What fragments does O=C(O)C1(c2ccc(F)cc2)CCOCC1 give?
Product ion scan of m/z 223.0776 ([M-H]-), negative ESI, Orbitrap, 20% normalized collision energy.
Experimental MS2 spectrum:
41.0029=4% = C2HO- | 43.0185=4% = C2H3O- | 59.0134=8% = C2H3O2- | 95.0133=3% = C5H3O2- | 97.0290=11% = C5H5O2- | 111.0247=10% | 121.0454=3% = C8H6F- | 133.0453=32% = C9H6F- | 135.0610=18% = C9H8F- | 145.0453=4% = C10H6F- | 149.0401=3% | 161.0401=3% = C10H6FO- | 163.0558=99% = C10H8FO- | 165.0349=4% | 173.0401=3% = C11H6FO- | 175.0558=6% = C11H8FO- | 177.0713=100% = C11H10FO- | 179.0871=28% = C11H12FO- | 191.0506=13% = C11H8FO2- | 223.0768=9% = C12H12FO3-
